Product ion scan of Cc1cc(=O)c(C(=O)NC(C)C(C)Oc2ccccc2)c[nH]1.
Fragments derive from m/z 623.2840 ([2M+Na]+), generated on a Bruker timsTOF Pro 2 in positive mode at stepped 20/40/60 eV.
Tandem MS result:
m/z;Abundance
229.084;51
230.097;40
323.136;999
